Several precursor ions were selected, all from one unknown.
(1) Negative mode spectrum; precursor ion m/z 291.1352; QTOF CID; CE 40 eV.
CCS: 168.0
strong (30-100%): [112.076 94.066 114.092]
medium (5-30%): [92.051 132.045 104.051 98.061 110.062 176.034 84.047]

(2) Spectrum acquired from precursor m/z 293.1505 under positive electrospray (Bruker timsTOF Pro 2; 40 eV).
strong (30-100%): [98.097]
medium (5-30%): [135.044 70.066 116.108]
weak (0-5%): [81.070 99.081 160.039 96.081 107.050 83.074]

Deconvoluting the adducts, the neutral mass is 292.1425 from 291.1352 as [M-H]-, 292.1432 from 293.1505 as [M+H]+.
Q: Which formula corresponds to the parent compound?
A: C15H20N2O4
Q: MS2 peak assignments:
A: from the [M+H]+ precursor, 135.044 C8H7O2+; 116.108 C6H14NO+; 98.097 C6H12N+; 81.070 C6H9+; 70.066 C4H8N+
Q: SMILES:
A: CC1C(O)CCCN1C(=O)NCc1cccc(C(=O)O)c1
